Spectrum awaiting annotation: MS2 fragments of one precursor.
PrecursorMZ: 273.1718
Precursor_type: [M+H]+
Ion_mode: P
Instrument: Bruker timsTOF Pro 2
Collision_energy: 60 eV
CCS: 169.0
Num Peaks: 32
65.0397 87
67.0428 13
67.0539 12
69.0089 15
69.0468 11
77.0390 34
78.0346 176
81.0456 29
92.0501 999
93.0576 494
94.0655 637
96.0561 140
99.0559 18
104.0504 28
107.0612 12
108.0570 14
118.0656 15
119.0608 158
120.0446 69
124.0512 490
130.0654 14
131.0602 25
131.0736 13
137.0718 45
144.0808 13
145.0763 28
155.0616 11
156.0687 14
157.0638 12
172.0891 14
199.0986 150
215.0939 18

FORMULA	C15H20N4O
SMILES	CCC(C)n1nc(NC(=O)c2cncc(C)c2)cc1C
NAME	N-[1-(butan-2-yl)-5-methyl-1H-pyrazol-3-yl]-5-methylpyridine-3-carboxamide
